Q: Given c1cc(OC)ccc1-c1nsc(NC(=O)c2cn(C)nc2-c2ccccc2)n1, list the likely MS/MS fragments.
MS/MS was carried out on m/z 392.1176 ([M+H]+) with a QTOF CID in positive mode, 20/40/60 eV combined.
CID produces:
major [30-100%]: 185.071, 392.118
moderate [5-30%]: 144.045, 142.053, 116.050
minor [0-5%]: 128.058, 130.066
